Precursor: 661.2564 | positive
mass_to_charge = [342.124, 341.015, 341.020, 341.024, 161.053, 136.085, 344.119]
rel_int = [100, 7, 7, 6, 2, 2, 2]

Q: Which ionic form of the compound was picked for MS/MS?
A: [2M+Na]+
Q: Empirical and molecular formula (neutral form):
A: C16H18FN3O3
Q: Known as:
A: methyl 2-fluoro-4-[1-methyl-3-(propan-2-yl)-1H-pyrazole-5-amido]benzoate
Q: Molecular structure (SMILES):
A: COC(=O)c1ccc(NC(=O)c2cc(C(C)C)nn2C)cc1F
Q: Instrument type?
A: Bruker timsTOF Pro 2
Q: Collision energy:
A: 40 eV
Q: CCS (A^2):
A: 255.7
